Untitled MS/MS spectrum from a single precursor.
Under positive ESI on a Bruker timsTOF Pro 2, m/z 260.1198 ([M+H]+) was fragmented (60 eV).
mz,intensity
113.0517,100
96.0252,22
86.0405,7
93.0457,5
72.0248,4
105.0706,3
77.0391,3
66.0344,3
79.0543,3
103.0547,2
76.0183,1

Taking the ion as [M+H]+, the neutral mass is 260.1198 - 1.0073 = 259.1125 Da.
Mass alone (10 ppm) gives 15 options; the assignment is C14H14FN3O, error +1.7 ppm, RDBE 9.
Diagnostic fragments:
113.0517 C5H6FN2+, loss of C9H9NO
96.0252 C5H3FN+, loss of C9H12N2O
Rough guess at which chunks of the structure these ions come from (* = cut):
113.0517 *Nc1ccncc1F
96.0252 *c1ccncc1F
Verdict: CC(NC(=O)Nc1ccncc1F)c1ccccc1 (formula C14H14FN3O).
Stereochemistry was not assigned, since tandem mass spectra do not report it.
